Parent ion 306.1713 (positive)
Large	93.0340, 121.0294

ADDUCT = [M+H]+
NEUTRAL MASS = 305.1627
FORMULA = C17H23NO4
FRAGMENTS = 121.0294 C7H5O2+; 93.0340 C6H5O+
RDBE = 7
SMILES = C(O)C1CC(OC)CN1C(=O)c1ccc(OCC2CC2)cc1
NAME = [(2S,4S)-1-[4-(cyclopropylmethoxy)benzoyl]-4-methoxypyrrolidin-2-yl]methanol
INSTRUMENT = Bruker timsTOF Pro 2
COLLISION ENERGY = 60 eV
